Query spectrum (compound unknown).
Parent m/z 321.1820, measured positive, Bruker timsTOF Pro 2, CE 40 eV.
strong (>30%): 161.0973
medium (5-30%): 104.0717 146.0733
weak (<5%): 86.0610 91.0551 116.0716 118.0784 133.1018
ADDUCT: [M+H]+
NEUTRAL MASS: 320.1736
FRAGMENTS: 161.0973 C11H13O+, 146.0733 C10H10O+, 104.0717 C4H10NO2+
FORMULA: C17H24N2O4
GROUPS: amide, alcohol, benzene ring, pyrrolidine
SMILES: CC(C)(C)c1ccc(C(=O)NCC(=O)N2CC(O)C(O)C2)cc1
